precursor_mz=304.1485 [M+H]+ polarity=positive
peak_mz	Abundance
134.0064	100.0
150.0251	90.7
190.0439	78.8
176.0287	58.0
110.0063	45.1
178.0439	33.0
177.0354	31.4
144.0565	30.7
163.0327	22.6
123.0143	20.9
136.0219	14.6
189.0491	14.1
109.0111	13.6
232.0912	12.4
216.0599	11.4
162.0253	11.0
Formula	C16H21N3OS
Fragments	232.0912 C12H14N3S+, 216.0599 C11H10N3S+, 190.0439 C9H8N3S+, 178.0439 C8H8N3S+, 176.0287 C8H6N3S+, 163.0327 C8H7N2S+, 162.0253 C8H6N2S+, 144.0565 C8H6N3+
Smiles	CC1(C)CN(c2cc(-c3cccs3)ncn2)C(C)(C)C1O
Instrument	Bruker timsTOF Pro 2
Collision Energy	60 eV
Ccs	174.8
